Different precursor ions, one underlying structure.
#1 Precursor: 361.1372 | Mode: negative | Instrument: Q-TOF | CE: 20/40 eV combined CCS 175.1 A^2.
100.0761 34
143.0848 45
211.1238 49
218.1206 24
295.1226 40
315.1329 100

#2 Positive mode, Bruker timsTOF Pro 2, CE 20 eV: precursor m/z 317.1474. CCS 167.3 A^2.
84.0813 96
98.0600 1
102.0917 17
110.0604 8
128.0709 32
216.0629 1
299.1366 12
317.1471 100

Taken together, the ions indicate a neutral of 316.1390 from 361.1372 as [M+HCOO]-; 316.1401 from 317.1474 as [M+H]+.
Question: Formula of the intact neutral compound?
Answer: C15H19F3N2O2
Question: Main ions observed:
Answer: from the [M+HCOO]- precursor, 315.1329 C15H18F3N2O2-; 211.1238 C14H15N2-; 100.0761 C5H10NO-
Question: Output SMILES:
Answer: CCC1(O)CN(C(=O)NC(Cc2ccccc2)C(F)(F)F)C1
